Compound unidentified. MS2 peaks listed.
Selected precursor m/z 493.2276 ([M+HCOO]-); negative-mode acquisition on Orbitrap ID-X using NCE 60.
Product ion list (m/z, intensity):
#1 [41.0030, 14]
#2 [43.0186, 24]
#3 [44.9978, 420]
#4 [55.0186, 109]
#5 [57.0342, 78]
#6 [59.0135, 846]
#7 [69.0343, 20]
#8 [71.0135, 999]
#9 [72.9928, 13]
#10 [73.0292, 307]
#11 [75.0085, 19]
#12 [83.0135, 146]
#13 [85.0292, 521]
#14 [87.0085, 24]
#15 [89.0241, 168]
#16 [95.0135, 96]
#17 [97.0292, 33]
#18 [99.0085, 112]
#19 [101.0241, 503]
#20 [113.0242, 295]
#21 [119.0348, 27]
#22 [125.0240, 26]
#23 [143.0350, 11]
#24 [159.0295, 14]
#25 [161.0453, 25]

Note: [M+HCOO]- assumed; M = 493.2276 - 44.9982 = 448.2294 Da.
Searched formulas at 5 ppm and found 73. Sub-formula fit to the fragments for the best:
C22H37FO6S -0.2 ppm, 100%
C18H28N10O4 -0.2 ppm, 100%
C25H36O5S +2.3 ppm, 100%
C17H32N6O8 +2.8 ppm, 100%
C21H36O10 -3.2 ppm, 100%
Result: C21H36O10 (-3.2 ppm, RDBE 4). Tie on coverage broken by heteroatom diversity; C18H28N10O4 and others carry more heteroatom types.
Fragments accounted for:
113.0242 C5H5O3-, loss of C17H32O9; hexuronic-acid or hexose ring fragment
101.0241 C4H5O3-, loss of C18H32O9
85.0292 C4H5O2-, loss of C18H32O10
73.0292 C3H5O2-, loss of C19H32O10
71.0135 C3H3O2-, loss of C19H34O10
59.0135 C2H3O2-, loss of C20H34O10; acetate or sugar cross-ring ion
44.9978 CHO2-, loss of C21H36O10
Answer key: (R)-Linalyl beta-vicianoside (C21H36O10); SMILES C=CC(C)(CCC=C(C)C)OC1OC(COC2OCC(O)C(O)C2O)C(O)C(O)C1O
Which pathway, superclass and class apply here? Terpenoids; Monoterpenoids; Acyclic monoterpenoids
